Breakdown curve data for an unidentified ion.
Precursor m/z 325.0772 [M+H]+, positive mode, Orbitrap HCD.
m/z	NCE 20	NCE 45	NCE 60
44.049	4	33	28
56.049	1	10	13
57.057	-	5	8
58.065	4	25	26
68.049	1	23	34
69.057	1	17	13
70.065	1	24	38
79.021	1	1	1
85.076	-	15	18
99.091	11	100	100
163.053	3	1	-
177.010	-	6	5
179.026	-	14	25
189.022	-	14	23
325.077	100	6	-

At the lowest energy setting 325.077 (C15H18ClN2O2S+) is the base peak; at the highest, 99.091 (C5H11N2+) is.
Formula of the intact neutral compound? C15H17ClN2O2S. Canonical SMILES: O=S(=O)(c1cccc2c(Cl)cccc12)N1CCCNCC1. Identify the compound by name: ML-9 free base.
